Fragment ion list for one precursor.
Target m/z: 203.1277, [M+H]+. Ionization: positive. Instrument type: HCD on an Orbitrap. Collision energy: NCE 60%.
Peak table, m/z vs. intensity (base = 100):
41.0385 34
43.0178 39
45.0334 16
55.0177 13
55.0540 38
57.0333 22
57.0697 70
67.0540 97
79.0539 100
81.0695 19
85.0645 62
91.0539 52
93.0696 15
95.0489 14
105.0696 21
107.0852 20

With [M+H]+ as the ion type, we get M = 203.1277 - 1.0073 = 202.1204.
Only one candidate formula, C10H18O4, falls inside +/-5 ppm (-0.4 ppm; RDBE 2).
Product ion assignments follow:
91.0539 C7H7+, loss of C3H12O4
85.0645 C5H9O+, loss of C5H10O3
79.0539 C6H7+, loss of C4H12O4
67.0540 C5H7+, loss of C5H12O4
57.0697 C4H9+, loss of C6H10O4; butyl cation
57.0333 C3H5O+, loss of C7H14O3
55.0540 C4H7+, loss of C6H12O4
43.0178 C2H3O+, loss of C8H16O3
41.0385 C3H5+, loss of C7H14O4
Substructures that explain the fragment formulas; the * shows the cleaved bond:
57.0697 *CCC(*)C
57.0333 *CC(C)O
55.0540 *CCC(*)C
Note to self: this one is CC(O)CCC(O)CC1CCC(=O)O1, C10H18O4.
Stereo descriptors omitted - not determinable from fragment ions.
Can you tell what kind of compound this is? Fatty Acyls / Fatty alcohols
